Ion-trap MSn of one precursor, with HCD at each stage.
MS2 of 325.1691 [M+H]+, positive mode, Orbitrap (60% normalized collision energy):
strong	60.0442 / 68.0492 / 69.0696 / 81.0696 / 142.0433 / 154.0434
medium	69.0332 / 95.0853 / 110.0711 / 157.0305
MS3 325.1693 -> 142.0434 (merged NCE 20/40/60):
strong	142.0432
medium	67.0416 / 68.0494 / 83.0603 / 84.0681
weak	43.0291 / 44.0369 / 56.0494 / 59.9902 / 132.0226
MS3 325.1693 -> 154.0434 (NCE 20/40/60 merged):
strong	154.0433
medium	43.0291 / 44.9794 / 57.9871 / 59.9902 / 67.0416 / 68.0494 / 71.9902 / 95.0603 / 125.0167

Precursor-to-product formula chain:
C15H25N4O2S+ -(C10H17NO2)-> C5H8N3S+
C15H25N4O2S+ -(C9H17NO2)-> C6H8N3S+
- Candidate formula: C15H24N4O2S
- Structure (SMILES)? CC1CCCC(NC(=O)C[S+]([O-])c2n[nH]c(C3CC3)n2)C1C
- Assigned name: 2-[(5-cyclopropyl-1H-1,2,4-triazol-3-yl)sulfinyl]-N-(2,3-dimethylcyclohexyl)acetamide
